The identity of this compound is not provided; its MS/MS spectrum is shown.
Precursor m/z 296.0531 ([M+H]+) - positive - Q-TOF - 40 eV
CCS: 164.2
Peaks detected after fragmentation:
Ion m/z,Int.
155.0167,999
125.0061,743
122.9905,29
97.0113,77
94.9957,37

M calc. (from [M+H]+): 296.0531 - 1.0073 = 295.0458 Da
At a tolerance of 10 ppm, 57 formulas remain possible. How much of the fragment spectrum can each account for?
C10H14ClNO7 -0.2 ppm, 100%
C12H13N3O2S2 +3.1 ppm, 100%
C11H9N3O7 +6.0 ppm, 100%
C12H13N3O2S2 and C11H9N3O7 explain the fragments about equally well. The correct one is C12H13N3O2S2 (+3.1 ppm, RDBE 8).
My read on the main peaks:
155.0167 C7H7O2S+, loss of C5H7N3S
125.0061 C6H5OS+, loss of C6H9N3OS
97.0113 C5H5S+, loss of C7H9N3O2S
94.9957 C5H3S+, loss of C7H11N3O2S
Substructures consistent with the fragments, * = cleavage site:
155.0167 *Cc1cc(C(=O)OC)cs1
125.0061 *Cc1cc(C(*)=O)cs1
97.0113 *Cc1cc(*)cs1
94.9957 *Cc1cc(*)cs1
Confirmed: COC(=O)c1csc(CSc2nnc(C3CC3)[nH]2)c1 (C12H13N3O2S2).
